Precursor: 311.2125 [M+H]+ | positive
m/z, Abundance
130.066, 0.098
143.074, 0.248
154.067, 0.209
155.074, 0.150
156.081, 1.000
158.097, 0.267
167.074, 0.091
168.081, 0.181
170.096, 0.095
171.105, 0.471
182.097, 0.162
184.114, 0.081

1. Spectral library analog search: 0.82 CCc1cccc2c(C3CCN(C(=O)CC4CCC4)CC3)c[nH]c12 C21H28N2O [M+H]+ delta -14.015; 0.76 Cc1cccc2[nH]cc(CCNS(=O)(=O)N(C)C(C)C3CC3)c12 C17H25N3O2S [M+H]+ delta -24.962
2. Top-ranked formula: C20H26N2O
3. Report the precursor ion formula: C20H27N2O+
4. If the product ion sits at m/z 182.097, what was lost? C7H15NO
5. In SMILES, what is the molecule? CCc1cccc2c(C3CCN(C(=O)C4(C)CC4)CC3)c[nH]c12
6. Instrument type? Bruker timsTOF Pro 2
7. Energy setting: 60 eV
8. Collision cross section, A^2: 184.3
